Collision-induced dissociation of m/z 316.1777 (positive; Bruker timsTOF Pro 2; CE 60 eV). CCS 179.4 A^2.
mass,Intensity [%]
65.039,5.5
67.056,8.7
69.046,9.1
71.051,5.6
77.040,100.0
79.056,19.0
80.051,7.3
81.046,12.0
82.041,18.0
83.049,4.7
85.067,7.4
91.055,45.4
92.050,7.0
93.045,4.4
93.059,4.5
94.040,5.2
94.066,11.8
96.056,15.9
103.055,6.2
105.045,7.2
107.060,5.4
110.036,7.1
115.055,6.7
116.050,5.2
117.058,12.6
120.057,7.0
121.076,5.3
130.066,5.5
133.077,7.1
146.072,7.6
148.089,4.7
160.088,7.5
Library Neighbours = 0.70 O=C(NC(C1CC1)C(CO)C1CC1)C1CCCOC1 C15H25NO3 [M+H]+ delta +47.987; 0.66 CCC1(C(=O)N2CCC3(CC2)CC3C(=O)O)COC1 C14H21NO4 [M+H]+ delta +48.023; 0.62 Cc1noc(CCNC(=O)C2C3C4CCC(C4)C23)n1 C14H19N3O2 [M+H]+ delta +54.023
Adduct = [M+H]+
Formula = C16H21N5O2
Fragments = 91.055 C7H7+; 79.056 C6H7+; 77.040 C6H5+
Rdbe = 9
Smiles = C#CCCC1(CCC(=O)Nc2cnn(CC3CCCO3)c2)N=N1
